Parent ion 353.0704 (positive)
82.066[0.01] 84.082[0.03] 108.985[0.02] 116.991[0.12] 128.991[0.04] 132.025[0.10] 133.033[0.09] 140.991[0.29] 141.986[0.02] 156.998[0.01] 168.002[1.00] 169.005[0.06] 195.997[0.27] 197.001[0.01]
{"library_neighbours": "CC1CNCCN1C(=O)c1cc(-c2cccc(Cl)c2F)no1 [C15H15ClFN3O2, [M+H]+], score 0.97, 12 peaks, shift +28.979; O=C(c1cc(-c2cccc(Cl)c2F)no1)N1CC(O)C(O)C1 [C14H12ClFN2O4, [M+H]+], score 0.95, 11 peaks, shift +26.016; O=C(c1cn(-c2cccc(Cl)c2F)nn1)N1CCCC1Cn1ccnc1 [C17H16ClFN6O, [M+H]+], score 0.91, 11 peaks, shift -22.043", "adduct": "[M+H]+", "neutral_mass": "352.0626", "formula": "C16H14ClFN2O4", "fragments": "195.997 C9H4ClFNO+; 168.002 C8H4ClFN+; 133.033 C8H4FN+; 132.025 C8H3FN+; 128.991 C6H3ClF+", "smiles": "CC1(C(=O)O)CCN(C(=O)c2cc(-c3cccc(Cl)c3F)no2)C1", "name": "1-[3-(3-chloro-2-fluorophenyl)-1,2-oxazole-5-carbonyl]-3-methylpyrrolidine-3-carboxylic acid", "instrument": "Bruker timsTOF Pro 2", "collision_energy": "60 eV", "ccs": "182.2"}
